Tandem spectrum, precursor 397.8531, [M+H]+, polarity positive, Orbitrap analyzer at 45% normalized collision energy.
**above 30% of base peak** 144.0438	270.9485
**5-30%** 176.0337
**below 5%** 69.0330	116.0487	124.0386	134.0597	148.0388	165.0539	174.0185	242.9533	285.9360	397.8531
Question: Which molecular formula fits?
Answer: C9H5I2NO
Question: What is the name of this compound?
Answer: iodoquinol
Question: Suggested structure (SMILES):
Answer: Oc1c(I)cc(I)c2cccnc12
